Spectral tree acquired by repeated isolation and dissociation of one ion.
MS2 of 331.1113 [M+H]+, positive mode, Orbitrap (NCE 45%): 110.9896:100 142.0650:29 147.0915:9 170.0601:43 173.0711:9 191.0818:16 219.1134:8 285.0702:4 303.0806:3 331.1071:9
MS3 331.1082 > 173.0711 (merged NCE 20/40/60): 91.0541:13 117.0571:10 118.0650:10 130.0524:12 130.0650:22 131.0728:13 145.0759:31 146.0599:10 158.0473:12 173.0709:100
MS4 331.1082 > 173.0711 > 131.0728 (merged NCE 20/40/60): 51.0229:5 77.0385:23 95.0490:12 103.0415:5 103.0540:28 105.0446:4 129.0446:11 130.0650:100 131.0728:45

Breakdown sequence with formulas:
C17H19N2O3S+ -(C7H10O2S)-> C10H9N2O+ -(CNO)-> C9H9N+
formula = C17H18N2O3S
smiles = CCOC(=O)Nc1ccc2c(c1)CCCN2C(=O)c1cccs1
